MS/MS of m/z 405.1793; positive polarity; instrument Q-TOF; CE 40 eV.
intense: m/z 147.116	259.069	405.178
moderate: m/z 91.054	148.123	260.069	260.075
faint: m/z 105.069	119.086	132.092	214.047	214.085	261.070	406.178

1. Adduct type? [M+Na]+
2. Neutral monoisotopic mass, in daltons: 382.1893
3. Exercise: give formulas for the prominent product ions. 259.069 C11H12N2NaO4+; 147.116 C11H15+; 119.086 C9H11+; 105.069 C8H9+; 91.054 C7H7+
4. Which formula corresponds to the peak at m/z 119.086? C9H11+
5. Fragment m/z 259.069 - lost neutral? C11H14
6. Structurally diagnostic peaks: 91.054 = benzyl/tropylium
7. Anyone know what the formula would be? C22H26N2O4
8. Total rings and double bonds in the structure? 11
9. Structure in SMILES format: CCCc1ccc(C(C)N(CC(N)=O)C(=O)c2ccc3c(c2)OCCO3)cc1
